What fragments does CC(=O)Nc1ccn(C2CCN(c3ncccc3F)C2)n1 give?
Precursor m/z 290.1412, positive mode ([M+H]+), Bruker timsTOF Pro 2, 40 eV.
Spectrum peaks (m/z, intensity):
| m/z | rel. int. |
|---|---|
| 96.025 | 293 |
| 123.036 | 186 |
| 125.052 | 75 |
| 137.052 | 138 |
| 145.077 | 95 |
| 150.060 | 245 |
| 163.067 | 124 |
| 165.083 | 999 |
